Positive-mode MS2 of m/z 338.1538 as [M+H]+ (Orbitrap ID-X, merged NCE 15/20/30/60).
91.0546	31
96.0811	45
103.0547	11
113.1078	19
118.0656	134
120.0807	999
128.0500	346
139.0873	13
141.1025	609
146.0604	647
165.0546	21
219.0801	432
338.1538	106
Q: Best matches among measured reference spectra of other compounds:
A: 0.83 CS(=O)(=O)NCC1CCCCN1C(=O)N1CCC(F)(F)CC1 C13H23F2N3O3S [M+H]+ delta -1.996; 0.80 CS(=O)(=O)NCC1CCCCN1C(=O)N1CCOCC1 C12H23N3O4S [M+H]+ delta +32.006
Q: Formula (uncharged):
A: C16H23N3O3S
Q: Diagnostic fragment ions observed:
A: 91.0546 = benzyl/tropylium
Q: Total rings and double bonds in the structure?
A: 7
Q: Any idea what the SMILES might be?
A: C1CN(C(=O)N2CCCCC2CNS(C)(=O)=O)c2ccccc21
